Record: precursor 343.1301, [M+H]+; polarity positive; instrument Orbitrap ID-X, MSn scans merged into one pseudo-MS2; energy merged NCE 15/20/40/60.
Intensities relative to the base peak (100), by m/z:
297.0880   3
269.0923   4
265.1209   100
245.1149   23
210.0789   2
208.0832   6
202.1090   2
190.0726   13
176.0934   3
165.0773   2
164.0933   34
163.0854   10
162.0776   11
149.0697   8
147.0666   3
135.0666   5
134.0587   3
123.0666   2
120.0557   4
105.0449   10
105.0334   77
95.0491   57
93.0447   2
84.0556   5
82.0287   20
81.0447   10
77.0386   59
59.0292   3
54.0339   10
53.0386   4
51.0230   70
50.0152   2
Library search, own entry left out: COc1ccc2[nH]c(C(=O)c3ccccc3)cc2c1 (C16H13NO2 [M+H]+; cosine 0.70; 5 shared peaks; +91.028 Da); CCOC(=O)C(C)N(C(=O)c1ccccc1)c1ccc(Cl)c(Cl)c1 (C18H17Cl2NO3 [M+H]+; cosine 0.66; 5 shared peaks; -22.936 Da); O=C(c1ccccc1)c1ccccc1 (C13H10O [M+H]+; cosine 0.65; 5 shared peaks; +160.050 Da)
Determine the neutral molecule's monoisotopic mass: 342.1216
What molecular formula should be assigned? C18H18N2O5
Formula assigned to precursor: C18H19N2O5+
Which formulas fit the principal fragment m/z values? 269.0923 C15H13N2O3+, 105.0334 C7H5O+, 82.0287 C4H4NO+, 77.0386 C6H5+, 54.0339 C3H4N+, 53.0386 C4H5+, 51.0230 C4H3+
List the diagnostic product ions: 105.0334 = benzoyl, 77.0386 = phenyl
Into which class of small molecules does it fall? Carboxylic acids and derivatives / Amino acids, peptides, and analogues
Molecular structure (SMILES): CCOC(=O)C(Cc1ccc([N+](=O)[O-])cc1)NC(=O)c1ccccc1
